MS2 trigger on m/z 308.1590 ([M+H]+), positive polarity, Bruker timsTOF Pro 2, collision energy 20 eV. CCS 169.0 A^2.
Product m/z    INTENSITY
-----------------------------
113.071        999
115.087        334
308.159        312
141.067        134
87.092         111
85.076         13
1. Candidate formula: C13H20F3N3O2
2. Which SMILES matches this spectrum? FC(F)(F)C(NC(=O)N1CCN(C)C(=O)C1)C1CCCC1
